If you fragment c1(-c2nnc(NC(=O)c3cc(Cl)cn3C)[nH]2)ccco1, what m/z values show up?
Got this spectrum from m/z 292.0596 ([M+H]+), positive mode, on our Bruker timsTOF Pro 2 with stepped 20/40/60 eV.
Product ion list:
78.034 / 0.050 <C5H4N+>, 87.000 / 0.080, 114.011 / 0.115 <C5H5ClN+>, 142.006 / 1.000 <C6H5ClNO+>
